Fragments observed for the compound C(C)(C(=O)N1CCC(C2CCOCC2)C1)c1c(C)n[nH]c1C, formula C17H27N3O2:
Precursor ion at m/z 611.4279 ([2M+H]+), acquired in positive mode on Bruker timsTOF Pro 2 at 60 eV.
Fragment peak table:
+++ [> 30 %] at m/z 123.092, 156.138, 306.216.
+ [≤ 5 %] at m/z 124.090, 151.086.
CCS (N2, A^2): 251.0
